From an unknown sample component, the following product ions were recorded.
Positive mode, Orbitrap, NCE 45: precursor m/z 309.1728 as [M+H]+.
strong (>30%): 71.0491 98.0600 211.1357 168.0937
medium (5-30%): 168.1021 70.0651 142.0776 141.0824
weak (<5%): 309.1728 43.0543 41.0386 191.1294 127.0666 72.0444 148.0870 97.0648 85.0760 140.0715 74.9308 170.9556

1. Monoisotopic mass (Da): 308.1649
2. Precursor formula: C15H22FN4O2+
3. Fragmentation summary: 211.1357 C10H16FN4+; 98.0600 C5H8NO+; 71.0491 C4H7O+
4. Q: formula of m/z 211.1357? C10H16FN4+
5. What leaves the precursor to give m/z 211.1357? C5H6O2
6. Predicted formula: C15H21FN4O2
7. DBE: 7
8. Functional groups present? amide; aniline nitrogen; piperazine; pyrimidine; aryl fluoride
9. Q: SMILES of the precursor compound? N1(C(=O)C2CCCO2)CCN(c2ncnc(CC)c2F)CC1
